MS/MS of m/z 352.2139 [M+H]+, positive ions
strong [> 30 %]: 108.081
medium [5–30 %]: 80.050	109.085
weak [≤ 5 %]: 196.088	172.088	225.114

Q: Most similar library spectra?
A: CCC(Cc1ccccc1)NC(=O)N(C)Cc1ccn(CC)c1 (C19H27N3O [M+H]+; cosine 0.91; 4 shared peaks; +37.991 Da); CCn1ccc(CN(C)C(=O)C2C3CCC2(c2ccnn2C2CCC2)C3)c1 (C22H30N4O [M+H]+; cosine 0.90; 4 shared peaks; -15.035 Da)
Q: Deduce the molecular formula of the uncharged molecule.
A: C20H25N5O
Q: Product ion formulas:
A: 108.081 C7H10N+, 80.050 C5H6N+
Q: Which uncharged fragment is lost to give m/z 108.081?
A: C13H16N4O
Q: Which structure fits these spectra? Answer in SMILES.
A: CCn1cccc1CN1CC(OC)CC1c1nc(-c2cccnc2)c[nH]1
Q: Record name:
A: 3-{2-[(2S,4R)-1-[(1-ethyl-1H-pyrrol-2-yl)methyl]-4-methoxypyrrolidin-2-yl]-1H-imidazol-4-yl}pyridine
Q: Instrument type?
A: Bruker timsTOF Pro 2
Q: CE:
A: 40 eV
Q: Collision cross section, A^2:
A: 183.5
